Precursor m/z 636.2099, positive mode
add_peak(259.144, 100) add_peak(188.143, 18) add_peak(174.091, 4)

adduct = [M+H]+
formula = C29H32F3N5O6S
fragments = 259.144 C15H19N2O2+, 188.143 C13H18N+, 174.091 C11H12NO+
smiles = Cc1cc(N2C(=O)NC(=O)C2(C)C)cc(C)c1CCS(=O)(=O)N1CCC2(CC1)N=C(c1ccc(OC(F)(F)F)cc1)NC2=O
instrument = Orbitrap ID-X
collision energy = NCE 45%
